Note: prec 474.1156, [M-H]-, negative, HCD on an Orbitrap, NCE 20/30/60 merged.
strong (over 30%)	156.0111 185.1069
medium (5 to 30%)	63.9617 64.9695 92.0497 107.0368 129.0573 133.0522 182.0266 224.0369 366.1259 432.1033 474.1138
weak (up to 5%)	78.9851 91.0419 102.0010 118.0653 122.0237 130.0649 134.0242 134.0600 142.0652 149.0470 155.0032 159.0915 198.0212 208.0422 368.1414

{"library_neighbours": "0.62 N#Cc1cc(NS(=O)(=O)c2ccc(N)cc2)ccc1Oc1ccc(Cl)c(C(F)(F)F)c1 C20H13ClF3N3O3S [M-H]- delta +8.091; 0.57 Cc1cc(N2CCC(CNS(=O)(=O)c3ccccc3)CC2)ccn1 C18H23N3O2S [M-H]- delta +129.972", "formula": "C22H25N3O5S2", "fragments": "432.1033 C20H22N3O4S2-, 185.1069 C12H13N2-, 156.0111 C6H6NO2S-", "smiles": "CC(=O)Nc1ccc(S(=O)(=O)C2CS(=O)(=O)CC2NCCc2c[nH]c3ccccc23)cc1"}
